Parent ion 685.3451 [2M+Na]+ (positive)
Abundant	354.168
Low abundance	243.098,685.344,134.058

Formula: C19H25NO4
Fragments: 354.168 C19H25NNaO4+
Smiles: Cc1ccccc1C1(C(=O)N2CCCC2CC(=O)O)CCOCC1
Name: 2-{1-[4-(2-methylphenyl)oxane-4-carbonyl]pyrrolidin-2-yl}acetic acid
Instrument: Bruker timsTOF Pro 2
Collision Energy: stepped 20/40/60 eV
Ccs: 246.9
